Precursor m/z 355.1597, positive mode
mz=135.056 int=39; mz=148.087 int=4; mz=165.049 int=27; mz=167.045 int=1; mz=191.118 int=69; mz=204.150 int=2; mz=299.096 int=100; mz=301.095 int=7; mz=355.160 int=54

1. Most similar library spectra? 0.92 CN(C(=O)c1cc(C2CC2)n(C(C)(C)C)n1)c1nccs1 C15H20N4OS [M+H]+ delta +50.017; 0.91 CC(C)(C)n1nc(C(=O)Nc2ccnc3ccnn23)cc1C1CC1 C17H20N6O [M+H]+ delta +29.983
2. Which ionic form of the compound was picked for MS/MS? [M+H]+
3. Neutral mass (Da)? 354.1514
4. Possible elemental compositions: C18H27ClN2OS (-2.4 ppm), C19H22N4OS (+2.8 ppm), C8H22ClF3N8O2 (+5.1 ppm), C14H28FN2O3PS (-5.1 ppm), C13H25Cl2FN6 (+6.3 ppm); 67 CHNOPSFCl formulas within 10 ppm
5. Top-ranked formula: C19H22N4OS
6. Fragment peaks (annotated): 299.096 C15H15N4OS+; 191.118 C11H15N2O+; 165.049 C8H9N2S+; 148.087 C8H10N3+; 135.056 C7H7N2O+
7. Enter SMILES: CN(C(=O)c1cc(C2CC2)n(C(C)(C)C)n1)c1nc2ccccc2s1
8. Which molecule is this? N-(1,3-benzothiazol-2-yl)-1-tert-butyl-5-cyclopropyl-N-methyl-1H-pyrazole-3-carboxamide
9. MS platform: Bruker timsTOF Pro 2
10. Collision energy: 20 eV
11. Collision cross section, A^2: 187.6
